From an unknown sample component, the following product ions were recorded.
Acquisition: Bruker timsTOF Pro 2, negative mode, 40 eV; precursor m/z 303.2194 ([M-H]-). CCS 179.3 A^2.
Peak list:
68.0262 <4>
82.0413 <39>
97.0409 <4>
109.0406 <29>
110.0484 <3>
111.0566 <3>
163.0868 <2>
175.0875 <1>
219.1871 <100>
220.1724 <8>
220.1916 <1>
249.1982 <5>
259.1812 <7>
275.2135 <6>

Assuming [M-H]-, subtracting the adduct gives 303.2194 + 1.0073 = 304.2267 Da for the neutral.
Only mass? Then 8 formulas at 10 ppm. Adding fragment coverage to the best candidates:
C17H28N4O +1.2 ppm, 100%
C14H29FN4O2 -2.6 ppm, 38%
C10H25FN10 +6.3 ppm, 79%
C14H32N4OS -9.9 ppm, 25%
Alternative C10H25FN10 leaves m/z 220.1724 unexplained; C17H28N4O annotates it as C14H22NO-.
Fragment-based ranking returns C17H28N4O; error = +1.2 ppm, RDBE = 6.
The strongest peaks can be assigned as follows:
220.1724 C14H22NO-, loss of C3H5N3
82.0413 C3H4N3-, loss of C14H23NO
68.0262 C2H2N3-, loss of C15H25NO
Structural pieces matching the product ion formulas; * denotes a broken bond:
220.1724 *C(=O)NCC1(C2CCCCC2)CCCCC1
82.0413 *Cn1ccnn1
68.0262 *n1ccnn1
Matched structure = N-({[1,1'-bi(cyclohexane)]-1-yl}methyl)-2-(1H-1,2,3-triazol-1-yl)acetamide, C17H28N4O, O=C(Cn1ccnn1)NCC1(C2CCCCC2)CCCCC1
